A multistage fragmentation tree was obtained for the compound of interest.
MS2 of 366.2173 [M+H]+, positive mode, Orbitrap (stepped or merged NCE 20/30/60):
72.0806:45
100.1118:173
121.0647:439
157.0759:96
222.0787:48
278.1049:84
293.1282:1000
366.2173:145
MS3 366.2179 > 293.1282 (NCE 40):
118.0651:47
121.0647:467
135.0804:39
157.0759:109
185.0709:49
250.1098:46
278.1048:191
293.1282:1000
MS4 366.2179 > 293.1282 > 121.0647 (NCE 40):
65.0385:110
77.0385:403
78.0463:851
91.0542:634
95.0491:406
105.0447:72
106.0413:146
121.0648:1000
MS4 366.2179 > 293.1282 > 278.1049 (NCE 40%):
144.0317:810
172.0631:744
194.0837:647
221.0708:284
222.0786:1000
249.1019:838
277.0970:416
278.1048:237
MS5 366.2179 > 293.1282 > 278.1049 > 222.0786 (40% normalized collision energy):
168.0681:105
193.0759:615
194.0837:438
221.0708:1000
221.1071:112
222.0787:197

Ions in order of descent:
C22H28N3O2+ -(C4H11N)-> C18H17N2O2+ -(C10H8N2O)-> C8H9O+
C22H28N3O2+ -(C4H11N)-> C18H17N2O2+ -(CH3)-> C17H14N2O2+ -(C3H4O)-> C14H10N2O+
{"formula": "C22H27N3O2", "class": "Benzodiazines", "smiles": "CCN(CC)CCn1c(=O)c(Cc2ccc(OC)cc2)nc2ccccc21", "name": "Caroverine"}
